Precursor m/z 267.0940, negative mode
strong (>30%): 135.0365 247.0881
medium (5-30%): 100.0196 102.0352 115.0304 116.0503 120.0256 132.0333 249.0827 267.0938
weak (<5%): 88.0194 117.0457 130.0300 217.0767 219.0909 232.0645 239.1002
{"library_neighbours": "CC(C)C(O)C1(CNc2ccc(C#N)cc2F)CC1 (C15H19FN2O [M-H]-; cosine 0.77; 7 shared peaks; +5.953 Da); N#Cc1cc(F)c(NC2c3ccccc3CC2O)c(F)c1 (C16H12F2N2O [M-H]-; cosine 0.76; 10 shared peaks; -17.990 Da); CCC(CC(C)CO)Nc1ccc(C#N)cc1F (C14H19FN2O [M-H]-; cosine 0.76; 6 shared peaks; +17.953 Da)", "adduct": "[M-H]-", "neutral_mass": "268.1012", "formula": "C16H13FN2O", "precursor_ion": "C16H12FN2O-", "fragments": "247.0881 C16H11N2O-, 135.0365 C7H4FN2-, 115.0304 C7H3N2-, 102.0352 C7H4N-, 100.0196 C7H2N-", "smiles": "N#Cc1ccc(NC2c3ccccc3CC2O)c(F)c1", "instrument": "Bruker timsTOF Pro 2", "collision_energy": "20/40/60 eV combined", "ccs": "161.2"}
